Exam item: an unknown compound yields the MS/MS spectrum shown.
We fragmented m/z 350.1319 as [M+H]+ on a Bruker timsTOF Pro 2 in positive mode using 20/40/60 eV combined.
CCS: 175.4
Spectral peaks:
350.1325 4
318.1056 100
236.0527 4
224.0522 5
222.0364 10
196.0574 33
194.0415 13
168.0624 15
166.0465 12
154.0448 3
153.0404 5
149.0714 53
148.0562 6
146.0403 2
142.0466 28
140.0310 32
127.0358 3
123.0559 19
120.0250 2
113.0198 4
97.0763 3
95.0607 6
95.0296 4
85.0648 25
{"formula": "C17H17F2N3O3", "rdbe": "10", "smiles": "COC1(c2noc(C3CC(=O)N(c4ccc(F)cc4F)C3)n2)CCC1"}
